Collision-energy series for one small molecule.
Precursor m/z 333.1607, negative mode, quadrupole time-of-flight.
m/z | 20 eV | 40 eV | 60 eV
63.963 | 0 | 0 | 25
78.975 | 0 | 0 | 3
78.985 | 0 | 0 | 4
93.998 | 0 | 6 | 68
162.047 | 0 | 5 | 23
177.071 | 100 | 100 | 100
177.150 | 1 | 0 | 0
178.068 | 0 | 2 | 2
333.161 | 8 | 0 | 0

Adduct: [M-H]-
Formula: C13H26N4O4S
Smiles: CS(=O)(=O)NC1CCCN(C(=O)NCCN2CCOCC2)C1
Name: 3-methanesulfonamido-N-[2-(morpholin-4-yl)ethyl]piperidine-1-carboxamide
